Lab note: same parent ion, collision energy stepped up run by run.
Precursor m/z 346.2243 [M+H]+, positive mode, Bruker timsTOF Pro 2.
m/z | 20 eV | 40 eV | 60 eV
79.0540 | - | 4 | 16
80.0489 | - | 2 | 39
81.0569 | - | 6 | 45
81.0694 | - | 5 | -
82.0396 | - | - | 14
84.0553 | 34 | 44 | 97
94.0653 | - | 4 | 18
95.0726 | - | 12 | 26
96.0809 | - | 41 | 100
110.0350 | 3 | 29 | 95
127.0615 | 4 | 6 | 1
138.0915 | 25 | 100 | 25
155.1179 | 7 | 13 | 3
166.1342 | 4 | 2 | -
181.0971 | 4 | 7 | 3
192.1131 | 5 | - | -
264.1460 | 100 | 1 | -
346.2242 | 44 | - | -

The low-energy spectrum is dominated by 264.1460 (C12H18N5O2+), the high-energy spectrum by 96.0809 (C6H10N+).
Main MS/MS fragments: 264.1460 C12H18N5O2+; 155.1179 C8H15N2O+; 138.0915 C8H12NO+; 110.0350 C4H4N3O+; 96.0809 C6H10N+; 95.0726 C6H9N+; 94.0653 C6H8N+; 84.0553 C3H6N3+. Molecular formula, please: C18H27N5O2. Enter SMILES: Cc1noc(C)c1CC(C)NC(=O)Nc1ccnn1C1CCCCC1.
